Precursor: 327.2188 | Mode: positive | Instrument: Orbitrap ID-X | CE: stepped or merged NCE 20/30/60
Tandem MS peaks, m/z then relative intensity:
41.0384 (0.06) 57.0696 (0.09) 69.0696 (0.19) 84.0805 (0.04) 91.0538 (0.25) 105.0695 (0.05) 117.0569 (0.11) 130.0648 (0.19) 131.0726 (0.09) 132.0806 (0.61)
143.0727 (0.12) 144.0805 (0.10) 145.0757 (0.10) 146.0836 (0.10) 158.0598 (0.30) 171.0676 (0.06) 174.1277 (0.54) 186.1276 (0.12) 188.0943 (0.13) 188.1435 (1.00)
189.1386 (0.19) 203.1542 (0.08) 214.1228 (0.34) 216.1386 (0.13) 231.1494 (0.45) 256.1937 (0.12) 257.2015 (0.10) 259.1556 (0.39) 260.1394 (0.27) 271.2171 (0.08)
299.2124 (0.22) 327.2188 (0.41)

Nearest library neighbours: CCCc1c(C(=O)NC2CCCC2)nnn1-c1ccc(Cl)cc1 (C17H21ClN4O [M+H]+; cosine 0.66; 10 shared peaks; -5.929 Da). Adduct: [M+H]+. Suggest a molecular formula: C19H26N4O. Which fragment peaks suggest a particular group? 91.0538 = benzyl/tropylium; 57.0696 = butyl cation. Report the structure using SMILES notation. CCCCc1ccc(-n2nnc(C(=O)NC3CCCC3)c2C)cc1. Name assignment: 1-(4-butylphenyl)-N-cyclopentyl-5-methyl-1H-1,2,3-triazole-4-carboxamide.
